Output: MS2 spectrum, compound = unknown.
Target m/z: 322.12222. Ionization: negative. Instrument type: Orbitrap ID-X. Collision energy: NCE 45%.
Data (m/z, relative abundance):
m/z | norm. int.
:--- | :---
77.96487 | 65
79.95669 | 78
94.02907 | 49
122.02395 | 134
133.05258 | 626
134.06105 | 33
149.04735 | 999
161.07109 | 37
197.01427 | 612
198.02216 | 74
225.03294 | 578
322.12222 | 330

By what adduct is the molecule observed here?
[M-H]-
Anyone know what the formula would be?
C15H21N3O3S
Functional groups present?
amide; tertiary amine; sulfonamide; benzene ring; pyrrolidine
Deduced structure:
c1cc(NC(C)=O)ccc1S(=O)(=O)N1CC(N2CCCC2)C1
